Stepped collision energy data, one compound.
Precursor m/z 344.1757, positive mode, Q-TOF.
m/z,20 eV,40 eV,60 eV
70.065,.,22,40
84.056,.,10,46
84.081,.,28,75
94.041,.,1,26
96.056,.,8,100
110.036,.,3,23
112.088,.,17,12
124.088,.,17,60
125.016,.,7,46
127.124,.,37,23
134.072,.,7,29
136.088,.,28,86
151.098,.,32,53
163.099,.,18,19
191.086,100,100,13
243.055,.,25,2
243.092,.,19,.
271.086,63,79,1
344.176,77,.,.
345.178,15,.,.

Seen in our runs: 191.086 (C7H15N2O2S+) tops the low-energy scan, 96.056 (C4H6N3+) tops the high-energy scan.
Q: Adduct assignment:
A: [M+H]+
Q: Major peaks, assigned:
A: 271.086 C10H15N4O3S+, 243.092 C9H15N4O2S+, 243.055 C8H11N4O3S+, 191.086 C7H15N2O2S+, 163.099 C8H11N4+, 151.098 C7H11N4+, 136.088 C7H10N3+, 134.072 C7H8N3+
Q: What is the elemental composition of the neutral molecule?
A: C14H25N5O3S
Q: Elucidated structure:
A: CCN(CC)S(=O)(=O)NC1CCCN(c2ccnn2CC)C1=O
